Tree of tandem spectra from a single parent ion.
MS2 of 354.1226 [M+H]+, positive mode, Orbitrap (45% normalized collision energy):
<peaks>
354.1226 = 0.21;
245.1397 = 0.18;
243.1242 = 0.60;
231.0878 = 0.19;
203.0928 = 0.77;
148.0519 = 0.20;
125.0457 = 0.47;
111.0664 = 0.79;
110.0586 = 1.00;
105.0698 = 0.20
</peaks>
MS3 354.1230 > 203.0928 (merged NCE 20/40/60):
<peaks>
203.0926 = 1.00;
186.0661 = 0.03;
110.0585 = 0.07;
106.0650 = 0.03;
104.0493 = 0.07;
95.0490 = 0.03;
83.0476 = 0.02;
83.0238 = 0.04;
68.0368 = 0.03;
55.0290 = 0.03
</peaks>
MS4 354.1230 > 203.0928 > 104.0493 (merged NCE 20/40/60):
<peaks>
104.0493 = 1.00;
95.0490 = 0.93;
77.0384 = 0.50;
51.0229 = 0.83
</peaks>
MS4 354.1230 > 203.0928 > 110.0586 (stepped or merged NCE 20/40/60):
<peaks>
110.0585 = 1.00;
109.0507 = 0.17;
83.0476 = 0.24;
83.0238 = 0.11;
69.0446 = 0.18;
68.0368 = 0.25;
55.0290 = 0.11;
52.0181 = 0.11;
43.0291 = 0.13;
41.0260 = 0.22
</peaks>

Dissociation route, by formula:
C14H20N5O4S+ -(C4H9NO3S)-> C10H11N4O+ -(C6H5O)-> C4H6N4+
Formula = C14H19N5O4S
Name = Gefapixant
Smiles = COc1cc(C(C)C)c(Oc2cnc(N)nc2N)cc1S(N)(=O)=O
